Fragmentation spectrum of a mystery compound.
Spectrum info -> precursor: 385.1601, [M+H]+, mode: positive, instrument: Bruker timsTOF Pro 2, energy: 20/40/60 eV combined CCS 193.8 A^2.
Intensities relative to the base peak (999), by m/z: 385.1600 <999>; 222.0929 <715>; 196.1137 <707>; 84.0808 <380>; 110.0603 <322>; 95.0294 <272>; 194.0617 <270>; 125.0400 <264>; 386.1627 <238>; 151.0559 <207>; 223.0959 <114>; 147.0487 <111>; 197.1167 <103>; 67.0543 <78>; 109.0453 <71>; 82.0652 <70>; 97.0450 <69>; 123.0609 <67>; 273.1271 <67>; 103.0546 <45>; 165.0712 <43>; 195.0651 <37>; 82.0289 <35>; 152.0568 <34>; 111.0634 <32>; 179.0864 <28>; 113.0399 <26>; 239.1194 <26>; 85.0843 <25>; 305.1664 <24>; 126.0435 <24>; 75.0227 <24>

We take [M+H]+, so the intact neutral weighs 385.1601 - 1.0073 = 384.1528 Da.
Formula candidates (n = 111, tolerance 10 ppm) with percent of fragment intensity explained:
C19H21FN6S -1.1 ppm, 91%
C16H19F3N6O2 +1.7 ppm, 93%
C18H25FN2O4S +2.4 ppm, 94%
Assigned: C18H25FN2O4S; ppm error +2.4; rings + double bonds 7.
Proposed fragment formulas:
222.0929 C12H13FNO2+, loss of C6H13NO2S
196.1137 C11H15FNO+, loss of C7H11NO3S
110.0603 C6H8NO+, loss of C12H18FNO3S
95.0294 C6H4F+, loss of C12H22N2O4S
84.0808 C5H10N+, loss of C13H16FNO4S; tetrahydropyridinium (piperidine type)
Here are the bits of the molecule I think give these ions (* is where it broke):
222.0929 *C(=O)N1CCC(Oc2ccc(F)cc2)CC1
196.1137 *N1CCC(Oc2ccc(F)cc2)CC1
95.0294 *c1ccc(F)cc1
The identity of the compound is CS(=O)(=O)CC1(CNC(=O)N2CCC(Oc3ccc(F)cc3)CC2)CC1, formula C18H25FN2O4S.
Exact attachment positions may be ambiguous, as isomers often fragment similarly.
